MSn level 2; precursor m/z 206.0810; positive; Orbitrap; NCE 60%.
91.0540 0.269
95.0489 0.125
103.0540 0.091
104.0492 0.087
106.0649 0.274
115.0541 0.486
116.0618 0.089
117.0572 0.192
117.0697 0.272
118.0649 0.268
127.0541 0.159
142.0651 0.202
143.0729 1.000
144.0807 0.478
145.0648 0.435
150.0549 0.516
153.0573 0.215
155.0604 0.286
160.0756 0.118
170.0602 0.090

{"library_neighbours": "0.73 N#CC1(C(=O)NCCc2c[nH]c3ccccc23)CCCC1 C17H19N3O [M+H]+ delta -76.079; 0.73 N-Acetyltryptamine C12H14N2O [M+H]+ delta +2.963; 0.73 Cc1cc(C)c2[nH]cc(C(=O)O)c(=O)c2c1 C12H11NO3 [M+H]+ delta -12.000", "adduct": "[M+H]+", "candidate_formulas": "C9H13F2NS (+0.2 ppm), C11H11NO3 (-0.8 ppm), C6H12ClN5O (+3.3 ppm), C5H12N5O2P (+4.2 ppm)", "formula": "C11H11NO3", "fragments": "150.0549 C8H8NO2+; 145.0648 C10H9O+; 144.0807 C10H10N+; 143.0729 C10H9N+; 115.0541 C9H7+", "smiles": "OC(=O)c1ccc2c(c1)CCCC(=O)N2"}
